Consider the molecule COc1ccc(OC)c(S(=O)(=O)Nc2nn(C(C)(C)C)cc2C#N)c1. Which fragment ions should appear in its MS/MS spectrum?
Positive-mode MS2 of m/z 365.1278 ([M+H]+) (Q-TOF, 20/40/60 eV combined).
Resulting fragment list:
[77.0388] 61 C6H5+
[79.0544] 12 C6H7+
[81.0699] 5 C6H9+
[92.0259] 26 C4H2N3+
[94.0415] 14 C4H4N3+
[105.0338] 6 C7H5O+
[107.0494] 44 C7H7O+
[109.0650] 54 C7H9O+
[122.0364] 3
[125.0604] 8 C7H9O2+
[135.0527] 5
[137.0600] 62 C8H9O2+
[153.0548] 11
[201.0222] 100 C8H9O4S+
[203.0190] 6
[309.0656] 28 C12H13N4O4S+
Ion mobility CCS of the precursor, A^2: 185.2
